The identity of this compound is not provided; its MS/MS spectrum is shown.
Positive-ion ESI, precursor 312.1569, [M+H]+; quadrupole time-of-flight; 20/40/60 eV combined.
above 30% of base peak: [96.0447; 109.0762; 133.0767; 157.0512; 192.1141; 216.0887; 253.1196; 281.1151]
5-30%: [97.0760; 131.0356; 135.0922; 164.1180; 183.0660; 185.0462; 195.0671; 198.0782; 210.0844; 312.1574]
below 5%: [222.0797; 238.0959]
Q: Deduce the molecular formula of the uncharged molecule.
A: C15H17N7O
Q: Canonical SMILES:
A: Cc1c(C2C(Nc3ccc(C#N)nn3)CC(=O)N2C)cnn1C
